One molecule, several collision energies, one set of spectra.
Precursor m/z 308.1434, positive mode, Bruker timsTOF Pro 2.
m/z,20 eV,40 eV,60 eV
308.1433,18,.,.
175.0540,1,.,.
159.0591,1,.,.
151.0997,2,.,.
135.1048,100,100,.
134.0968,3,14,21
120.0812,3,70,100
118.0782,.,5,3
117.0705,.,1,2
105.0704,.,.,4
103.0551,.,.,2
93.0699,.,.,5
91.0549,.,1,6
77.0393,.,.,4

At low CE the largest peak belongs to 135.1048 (C9H13N+); by high CE, 120.0812 (C8H10N+) is largest.
Adduct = [M+H]+
Fragments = 135.1048 C9H13N+; 134.0968 C9H12N+; 120.0812 C8H10N+
Formula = C15H21N3O2S
Smiles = CCn1cc(S(=O)(=O)N(C)c2cc(C)ccc2C)nc1C
